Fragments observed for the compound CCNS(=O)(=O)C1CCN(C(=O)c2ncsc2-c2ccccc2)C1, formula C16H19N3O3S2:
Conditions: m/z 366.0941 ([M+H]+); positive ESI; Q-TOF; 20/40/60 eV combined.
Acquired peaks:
strong (>30%): 188.0174 [C10H6NOS+] 366.0942 [C16H20N3O3S2+]
medium (5-30%): 133.0111 160.0222 [C9H6NS+] 89.0393
weak (<5%): 161.0086
Collision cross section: 179.7
